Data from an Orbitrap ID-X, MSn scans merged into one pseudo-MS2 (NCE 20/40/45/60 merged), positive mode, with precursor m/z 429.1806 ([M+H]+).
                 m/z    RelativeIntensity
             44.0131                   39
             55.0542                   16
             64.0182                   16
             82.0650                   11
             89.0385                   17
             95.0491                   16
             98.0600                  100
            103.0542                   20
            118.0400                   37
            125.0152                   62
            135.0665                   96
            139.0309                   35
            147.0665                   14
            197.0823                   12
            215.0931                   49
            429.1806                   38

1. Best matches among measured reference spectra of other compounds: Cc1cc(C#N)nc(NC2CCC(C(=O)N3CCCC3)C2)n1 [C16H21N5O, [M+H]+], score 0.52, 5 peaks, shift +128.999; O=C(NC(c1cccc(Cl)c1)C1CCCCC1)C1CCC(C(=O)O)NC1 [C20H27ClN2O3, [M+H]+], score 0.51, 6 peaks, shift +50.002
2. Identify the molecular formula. C21H25ClN6O2
3. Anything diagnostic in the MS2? 125.0152 = chlorobenzyl
4. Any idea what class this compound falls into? Organic acids and derivatives > Carboxylic acids and derivatives > Amino acids, peptides, and analogues
5. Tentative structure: NC1(C(=O)NC(CCO)c2ccc(Cl)cc2)CCN(c2ncnc3[nH]ccc23)CC1
6. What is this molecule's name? capivasertib
